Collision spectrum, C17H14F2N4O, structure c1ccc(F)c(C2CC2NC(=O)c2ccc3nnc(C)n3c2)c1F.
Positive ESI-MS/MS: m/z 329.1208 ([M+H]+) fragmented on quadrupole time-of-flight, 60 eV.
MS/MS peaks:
Mz 92.037 Int 28; Mz 93.045 Int 25; Mz 101.039 Int 21; Mz 105.045 Int 38; Mz 127.036 Int 84; Mz 132.056 Int 28; Mz 133.059 Int 100; Mz 134.070 Int 18
CCS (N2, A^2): 175.3
